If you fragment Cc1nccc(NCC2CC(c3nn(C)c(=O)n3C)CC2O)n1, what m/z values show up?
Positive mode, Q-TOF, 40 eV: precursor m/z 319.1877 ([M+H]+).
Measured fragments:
strong (>30%): 110.0719 [C5H8N3+] 122.0717 [C6H8N3+] 192.1139 [C10H14N3O+]
medium (5-30%): 79.0543 [C6H7+] 93.0453 [C5H5N2+] 94.0656 [C6H8N+] 114.0668 [C4H8N3O+] 126.0671 [C5H8N3O+] 135.0919 [C8H11N2+] 164.0823 [C8H10N3O+] 301.1764 [C15H21N6O+] 319.1883 [C15H23N6O2+]
